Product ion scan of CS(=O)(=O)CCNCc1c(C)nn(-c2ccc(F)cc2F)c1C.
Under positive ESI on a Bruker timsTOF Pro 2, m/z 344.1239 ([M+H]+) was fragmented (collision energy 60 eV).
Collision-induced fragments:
- 127.0356/0.146
- 133.0449/0.280
- 134.0405/0.096
- 153.0387/0.102
- 154.0467/1.000
- 160.0557/0.089
- 179.0543/0.304
- 180.0614/0.240
- 194.0769/0.144
- 201.0821/0.171
- 205.0582/0.141
- 221.0893/0.152
